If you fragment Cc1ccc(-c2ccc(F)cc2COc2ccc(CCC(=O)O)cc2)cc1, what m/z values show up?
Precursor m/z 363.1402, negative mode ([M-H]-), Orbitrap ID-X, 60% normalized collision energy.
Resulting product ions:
             m/z (Th)    relative abundance                 label
=================================================================
             119.0498                   999                C8H7O-
             121.0657                    59                C8H9O-
             197.0764                    47              C14H10F-
              59.0134                    40               C2H3O2-
